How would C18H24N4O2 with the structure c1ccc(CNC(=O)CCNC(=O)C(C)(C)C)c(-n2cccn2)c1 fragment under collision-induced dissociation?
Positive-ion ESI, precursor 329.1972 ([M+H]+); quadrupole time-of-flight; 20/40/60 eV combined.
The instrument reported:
<pre>
(329.198 : 33) C18H25N4O2+
(228.114 : 7) C13H14N3O+
(174.103 : 64) C10H12N3+
(157.077 : 100) C10H9N2+
(156.103 : 24) C8H14NO2+
(156.069 : 3) C10H8N2+
(130.066 : 31) C9H8N+
(117.058 : 9) C8H7N+
(114.092 : 6) C6H12NO+
(103.054 : 4)
(85.065 : 4) C5H9O+
(72.044 : 2) C3H6NO+
</pre>
CCS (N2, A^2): 179.6
